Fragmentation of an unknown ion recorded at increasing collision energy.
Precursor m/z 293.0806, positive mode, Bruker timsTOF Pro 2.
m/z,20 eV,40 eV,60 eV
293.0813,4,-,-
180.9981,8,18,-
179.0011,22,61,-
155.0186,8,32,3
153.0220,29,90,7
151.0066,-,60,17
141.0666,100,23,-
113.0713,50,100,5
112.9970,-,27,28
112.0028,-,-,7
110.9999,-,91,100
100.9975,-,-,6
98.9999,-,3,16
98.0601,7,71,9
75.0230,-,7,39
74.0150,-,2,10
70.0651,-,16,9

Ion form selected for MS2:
[M+H]+
Give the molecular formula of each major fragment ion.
179.0011 C8H4ClN2O+; 153.0220 C7H6ClN2+; 151.0066 C7H4ClN2+; 113.0713 C5H9N2O+; 110.9999 C6H4Cl+; 98.0601 C5H8NO+; 75.0230 C6H3+; 70.0651 C4H8N+
What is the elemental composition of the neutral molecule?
C13H13ClN4O2
Predicted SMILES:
CN1CCC(Nc2nc(-c3ccc(Cl)cc3)no2)C1=O
Chemical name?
3-{[3-(4-chlorophenyl)-1,2,4-oxadiazol-5-yl]amino}-1-methylpyrrolidin-2-one
